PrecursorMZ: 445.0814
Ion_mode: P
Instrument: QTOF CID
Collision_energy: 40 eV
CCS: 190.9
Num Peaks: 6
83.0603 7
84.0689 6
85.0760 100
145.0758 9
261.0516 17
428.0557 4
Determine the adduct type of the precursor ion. [M+NH4]+
Candidate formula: C17H15F2N3O4S2
What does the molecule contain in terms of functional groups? nitrile, sulfonamide, benzene ring, piperazine, aryl fluoride
Putative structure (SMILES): N#Cc1ccccc1S(=O)(=O)N1CCN(S(=O)(=O)c2cc(F)ccc2F)CC1
